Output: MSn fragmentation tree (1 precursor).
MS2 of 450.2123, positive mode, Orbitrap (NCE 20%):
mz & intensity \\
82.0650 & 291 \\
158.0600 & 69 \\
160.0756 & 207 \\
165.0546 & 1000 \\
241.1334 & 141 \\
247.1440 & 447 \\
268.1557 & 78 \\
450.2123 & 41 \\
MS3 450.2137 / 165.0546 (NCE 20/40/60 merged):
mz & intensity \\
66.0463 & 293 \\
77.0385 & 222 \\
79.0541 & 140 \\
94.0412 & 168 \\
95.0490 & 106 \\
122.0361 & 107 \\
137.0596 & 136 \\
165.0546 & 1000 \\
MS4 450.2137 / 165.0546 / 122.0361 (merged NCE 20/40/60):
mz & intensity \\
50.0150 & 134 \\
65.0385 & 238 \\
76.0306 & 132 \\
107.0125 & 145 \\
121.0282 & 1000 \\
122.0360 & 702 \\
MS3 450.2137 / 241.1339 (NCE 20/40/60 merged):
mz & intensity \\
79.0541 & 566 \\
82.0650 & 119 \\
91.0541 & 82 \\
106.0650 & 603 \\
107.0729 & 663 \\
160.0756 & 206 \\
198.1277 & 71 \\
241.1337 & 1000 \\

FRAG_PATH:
C24H28N5O4+, minus C15H19N5O gives C9H9O3+, minus C2H3O gives C7H6O2+
What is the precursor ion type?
[M+H]+
Suggest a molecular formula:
C24H27N5O4
Enter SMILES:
c1(-n2cc(C(=O)N3CCC(NC(=O)c4ccc(OC)c(OC)c4)CC3)nn2)ccccc1C
